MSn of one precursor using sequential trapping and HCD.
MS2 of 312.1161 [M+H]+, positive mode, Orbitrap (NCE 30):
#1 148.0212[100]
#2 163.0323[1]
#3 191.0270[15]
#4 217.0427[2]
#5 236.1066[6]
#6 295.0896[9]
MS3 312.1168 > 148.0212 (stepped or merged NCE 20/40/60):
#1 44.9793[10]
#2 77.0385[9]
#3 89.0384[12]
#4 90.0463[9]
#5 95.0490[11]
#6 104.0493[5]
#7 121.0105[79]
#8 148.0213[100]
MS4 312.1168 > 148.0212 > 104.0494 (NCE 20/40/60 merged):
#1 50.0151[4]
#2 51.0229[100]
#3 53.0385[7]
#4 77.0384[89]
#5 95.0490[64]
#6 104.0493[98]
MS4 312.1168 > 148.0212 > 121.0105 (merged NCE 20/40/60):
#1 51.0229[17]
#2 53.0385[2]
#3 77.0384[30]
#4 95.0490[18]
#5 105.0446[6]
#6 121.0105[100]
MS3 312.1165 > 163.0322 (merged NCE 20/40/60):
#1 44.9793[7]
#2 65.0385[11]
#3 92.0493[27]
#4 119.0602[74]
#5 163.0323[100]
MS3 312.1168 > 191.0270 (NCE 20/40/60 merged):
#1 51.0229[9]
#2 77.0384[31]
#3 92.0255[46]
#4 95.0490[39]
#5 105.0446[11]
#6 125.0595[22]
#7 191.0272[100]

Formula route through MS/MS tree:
C17H18N3OS+ -(C9H12N2O)-> C8H6NS+ -(CS)-> C7H6N+
C17H18N3OS+ -(C9H12N2O)-> C8H6NS+ -(CHN)-> C7H5S+
C17H18N3OS+ -(C9H11NO)-> C8H7N2S+
C17H18N3OS+ -(C8H11N)-> C9H7N2OS+
Provide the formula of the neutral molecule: C17H17N3OS
Output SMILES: COc1cccc(C2=NN(C(N)=S)C(c3ccccc3)C2)c1
